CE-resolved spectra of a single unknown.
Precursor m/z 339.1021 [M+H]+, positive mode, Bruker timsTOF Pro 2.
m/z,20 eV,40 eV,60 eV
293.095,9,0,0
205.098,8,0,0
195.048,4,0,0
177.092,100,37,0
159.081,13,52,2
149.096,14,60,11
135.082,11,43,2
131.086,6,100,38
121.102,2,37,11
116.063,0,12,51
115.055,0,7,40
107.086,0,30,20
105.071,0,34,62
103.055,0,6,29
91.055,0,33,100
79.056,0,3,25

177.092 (C11H13O2+) dominates at low energy and 91.055 (C7H7+) at high energy.
1. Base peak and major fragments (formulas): 177.092 C11H13O2+; 159.081 C11H11O+; 149.096 C10H13O+; 135.082 C9H11O+; 131.086 C10H11+; 121.102 C9H13+; 116.063 C9H8+; 115.055 C9H7+
2. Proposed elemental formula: C15H18N2O5S
3. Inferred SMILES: Cc1cc(C)c(S(=O)(=O)Nc2cnoc2C)c(C)c1CC(=O)O
4. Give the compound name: 2-{2,4,6-trimethyl-3-[(5-methyl-1,2-oxazol-4-yl)sulfamoyl]phenyl}acetic acid
